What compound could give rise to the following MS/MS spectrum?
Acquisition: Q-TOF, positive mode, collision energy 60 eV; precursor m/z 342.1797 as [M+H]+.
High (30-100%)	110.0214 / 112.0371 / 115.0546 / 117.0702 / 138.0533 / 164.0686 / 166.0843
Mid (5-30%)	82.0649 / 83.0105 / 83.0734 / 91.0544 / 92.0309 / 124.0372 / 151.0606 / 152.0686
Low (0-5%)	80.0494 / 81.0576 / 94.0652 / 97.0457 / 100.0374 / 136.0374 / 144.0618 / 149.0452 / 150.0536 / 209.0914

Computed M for [M+H]+: 342.1797 - 1.0073 = 341.1724
Within 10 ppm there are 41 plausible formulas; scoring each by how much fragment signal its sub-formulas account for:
C12H20FN9O2 +0.1 ppm, 84%
C13H24N7O2P -1.4 ppm, 84%
C14H24ClN7O -1.9 ppm, 84%
C17H22F3N3O +2.7 ppm, 88%
C15H19N9O +3.4 ppm, 84%
Discriminating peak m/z 92.0309: C17H22F3N3O explains as C3H4F2N+; C15H19N9O has no candidate.
With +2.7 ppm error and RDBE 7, C17H22F3N3O fits the fragments better than the alternatives.
How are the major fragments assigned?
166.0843 C7H11F3N+, loss of C10H12N2O
164.0686 C7H9F3N+, loss of C10H14N2O
138.0533 C5H7F3N+, loss of C12H16N2O
117.0702 C9H9+, loss of C8H14F3N3O
115.0546 C9H7+, loss of C8H16F3N3O
112.0371 C3H5F3N+, loss of C14H18N2O
110.0214 C3H3F3N+, loss of C14H20N2O
Fragment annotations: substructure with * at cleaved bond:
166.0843 *CC1CCN(CC(F)(F)F)C1
164.0686 *CC1CCN(CC(F)(F)F)C1
138.0533 *CCN(C*)CC(F)(F)F
117.0702 *C1Cc2ccccc2C1
Pretty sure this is 1-(2,3-dihydro-1H-inden-2-yl)-3-{[1-(2,2,2-trifluoroethyl)pyrrolidin-3-yl]methyl}urea, C17H22F3N3O, SMILES O=C(NCC1CCN(CC(F)(F)F)C1)NC1Cc2ccccc2C1.
